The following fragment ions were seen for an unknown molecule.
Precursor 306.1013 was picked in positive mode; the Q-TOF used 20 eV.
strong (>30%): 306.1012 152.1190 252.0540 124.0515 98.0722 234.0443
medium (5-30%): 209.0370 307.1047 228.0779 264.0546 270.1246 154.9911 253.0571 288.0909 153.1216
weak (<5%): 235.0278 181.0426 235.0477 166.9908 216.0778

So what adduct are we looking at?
[M+H]+
Major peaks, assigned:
252.0540 C11H11ClN3O2+; 234.0443 C11H9ClN3O+; 98.0722 C4H8N3+
Anyone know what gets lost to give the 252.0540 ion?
C4H6
Molecular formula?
C15H16ClN3O2
SMILES:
Cn1ccnc1NC(=O)c1c(Cl)cccc1OCC1CC1
